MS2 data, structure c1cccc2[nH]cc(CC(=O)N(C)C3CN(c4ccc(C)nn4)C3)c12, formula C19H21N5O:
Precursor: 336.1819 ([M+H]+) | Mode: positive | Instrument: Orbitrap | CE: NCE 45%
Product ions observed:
MAJOR (above 30% of base peak): 148.0867 [C8H10N3+] | MODERATE (5-30%): 222.1024 [C14H12N3+] 130.0650 [C9H8N+] 44.0495 [C2H6N+] 249.1132 179.1290 [C9H15N4+] 88.0755 | MINOR (below 5%): 336.1811 [C19H22N5O+] 70.0650 [C4H8N+] 136.0868 [C7H10N3+] 121.0760 [C7H9N2+]
